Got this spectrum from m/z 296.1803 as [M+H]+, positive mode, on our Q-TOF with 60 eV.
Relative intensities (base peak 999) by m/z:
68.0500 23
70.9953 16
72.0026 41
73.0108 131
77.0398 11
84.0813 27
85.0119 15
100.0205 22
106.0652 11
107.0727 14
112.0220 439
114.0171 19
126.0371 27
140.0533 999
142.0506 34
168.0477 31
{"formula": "C15H25N3OS", "groups": "amide, tertiary amine, piperidine, thiazole", "smiles": "Cc1csc(CCCC(=O)N2CCC(N(C)C)CC2)n1"}
